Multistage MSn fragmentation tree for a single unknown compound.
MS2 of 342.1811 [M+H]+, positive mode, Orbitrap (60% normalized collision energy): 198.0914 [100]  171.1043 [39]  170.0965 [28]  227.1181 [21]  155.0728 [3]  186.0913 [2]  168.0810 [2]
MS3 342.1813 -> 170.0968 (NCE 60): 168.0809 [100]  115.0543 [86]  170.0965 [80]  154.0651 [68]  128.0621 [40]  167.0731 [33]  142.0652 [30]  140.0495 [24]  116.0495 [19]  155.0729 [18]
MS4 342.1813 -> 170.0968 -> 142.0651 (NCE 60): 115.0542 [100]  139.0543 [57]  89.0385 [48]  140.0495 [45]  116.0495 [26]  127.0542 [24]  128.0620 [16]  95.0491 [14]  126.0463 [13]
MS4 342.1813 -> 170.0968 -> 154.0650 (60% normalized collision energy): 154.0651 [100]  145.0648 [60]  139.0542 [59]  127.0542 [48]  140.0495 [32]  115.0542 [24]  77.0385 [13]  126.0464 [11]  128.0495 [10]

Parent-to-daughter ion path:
C19H24N3O3+ -(C7H12N2O3)-> C12H12N+ -(C2H4)-> C10H8N+
C19H24N3O3+ -(C7H12N2O3)-> C12H12N+ -(CH4)-> C11H8N+
From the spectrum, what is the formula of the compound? C19H23N3O3. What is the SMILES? CCc1nc2ccccc2c(C(=O)NCC(=O)N2CCOCC2)c1C.
